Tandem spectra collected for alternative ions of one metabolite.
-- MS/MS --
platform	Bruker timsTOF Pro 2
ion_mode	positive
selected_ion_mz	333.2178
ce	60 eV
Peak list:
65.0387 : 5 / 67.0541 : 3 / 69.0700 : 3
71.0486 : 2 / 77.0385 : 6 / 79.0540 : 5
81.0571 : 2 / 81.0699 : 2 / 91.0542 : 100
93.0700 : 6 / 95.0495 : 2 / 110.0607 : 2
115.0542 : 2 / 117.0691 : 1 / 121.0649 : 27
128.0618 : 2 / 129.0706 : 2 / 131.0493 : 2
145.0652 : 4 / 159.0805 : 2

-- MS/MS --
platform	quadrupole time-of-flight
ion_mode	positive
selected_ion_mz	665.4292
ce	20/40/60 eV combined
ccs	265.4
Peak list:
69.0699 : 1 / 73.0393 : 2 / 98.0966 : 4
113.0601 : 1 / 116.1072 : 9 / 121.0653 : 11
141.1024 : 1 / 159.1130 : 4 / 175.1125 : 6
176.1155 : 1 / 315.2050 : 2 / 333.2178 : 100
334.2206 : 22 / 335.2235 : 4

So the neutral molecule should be 332.2105 from 333.2178 as [M+H]+; 332.2110 from 665.4292 as [2M+H]+.
formula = C19H28N2O3
fragments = from the [2M+H]+ precursor, 333.2178 C19H29N2O3+; 175.1125 C12H15O+; 121.0653 C8H9O+; 116.1072 C6H14NO+; 98.0966 C6H12N+
smiles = COc1ccccc1C1(CNC(=O)N2CC(C(C)(C)O)C2)CCC1
